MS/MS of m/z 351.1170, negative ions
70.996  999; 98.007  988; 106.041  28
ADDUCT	[M-H]-
FORMULA	C20H20N2O2S
NAME	N-{2-[4-(benzyloxy)phenyl]ethyl}-4-methyl-1,3-thiazole-5-carboxamide
SMILES	Cc1ncsc1C(=O)NCCc1ccc(OCc2ccccc2)cc1
INSTRUMENT	Bruker timsTOF Pro 2
COLLISION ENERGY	40 eV
CCS	191.5
